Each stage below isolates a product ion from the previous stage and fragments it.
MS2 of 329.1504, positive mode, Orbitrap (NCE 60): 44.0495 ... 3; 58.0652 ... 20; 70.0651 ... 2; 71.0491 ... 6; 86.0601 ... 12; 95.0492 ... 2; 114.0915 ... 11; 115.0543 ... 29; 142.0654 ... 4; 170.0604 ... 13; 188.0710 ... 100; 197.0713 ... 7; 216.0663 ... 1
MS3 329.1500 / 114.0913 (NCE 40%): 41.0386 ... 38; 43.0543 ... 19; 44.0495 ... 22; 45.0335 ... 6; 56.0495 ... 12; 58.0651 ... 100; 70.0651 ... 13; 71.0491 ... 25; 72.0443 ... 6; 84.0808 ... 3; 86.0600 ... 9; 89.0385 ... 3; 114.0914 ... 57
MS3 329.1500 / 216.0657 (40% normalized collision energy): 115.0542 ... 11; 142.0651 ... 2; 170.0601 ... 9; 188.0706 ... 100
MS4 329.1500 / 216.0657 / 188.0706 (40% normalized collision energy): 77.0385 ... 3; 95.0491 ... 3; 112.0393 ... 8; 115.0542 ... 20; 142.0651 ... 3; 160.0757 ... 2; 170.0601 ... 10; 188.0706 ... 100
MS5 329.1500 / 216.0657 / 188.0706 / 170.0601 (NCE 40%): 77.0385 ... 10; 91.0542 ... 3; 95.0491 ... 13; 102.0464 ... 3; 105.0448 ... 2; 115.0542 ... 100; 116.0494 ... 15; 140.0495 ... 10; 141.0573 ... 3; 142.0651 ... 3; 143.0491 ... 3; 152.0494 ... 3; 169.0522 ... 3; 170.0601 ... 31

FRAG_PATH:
C18H21N2O4+, minus C12H9NO3 gives C6H12NO+
C18H21N2O4+, minus C6H11NO gives C12H10NO3+, minus CO gives C11H10NO2+, minus H2O gives C11H8NO+
The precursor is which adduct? [M+H]+
What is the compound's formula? C18H20N2O4
Assigned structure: O=C(c1cc(Oc2ccccc2)ccn1)N1CCOCC1CCO
